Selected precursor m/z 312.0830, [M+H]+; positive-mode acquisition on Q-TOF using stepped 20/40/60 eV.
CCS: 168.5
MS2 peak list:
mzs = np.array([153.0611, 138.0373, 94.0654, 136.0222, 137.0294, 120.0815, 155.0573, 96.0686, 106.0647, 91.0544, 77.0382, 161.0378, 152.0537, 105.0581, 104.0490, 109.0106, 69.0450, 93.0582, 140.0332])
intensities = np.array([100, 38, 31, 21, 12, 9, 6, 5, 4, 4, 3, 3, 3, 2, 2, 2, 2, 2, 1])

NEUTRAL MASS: 311.0762
PRECURSOR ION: C13H18N3O2S2+
FRAGMENTS: 153.0611 C8H11NS+, 138.0373 C7H8NS+, 137.0294 C7H7NS+, 136.0222 C7H6NS+, 106.0647 C7H8N+, 96.0686 C5H8N2+, 91.0544 C7H7+, 77.0382 C6H5+
DIAGNOSTIC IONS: 77.0382 = phenyl
FORMULA: C13H17N3O2S2
RDBE: 7
GROUPS: aniline nitrogen; sulfonamide; thioether; benzene ring; pyrazole
SMILES: c1(SC)ccccc1N(C)S(=O)(=O)c1cnn(CC)c1
